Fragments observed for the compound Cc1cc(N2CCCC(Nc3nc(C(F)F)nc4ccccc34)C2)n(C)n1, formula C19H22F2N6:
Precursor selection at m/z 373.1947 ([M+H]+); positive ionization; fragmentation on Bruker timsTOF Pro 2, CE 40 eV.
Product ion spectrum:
TALL [over 30%]: 178.1345 / 262.1153
MEDIUM [5 to 30%]: 110.0721 / 124.0875 / 150.1035 / 220.0683 / 373.1947
SHORT [up to 5%]: 109.0768 / 122.0722 / 163.1108
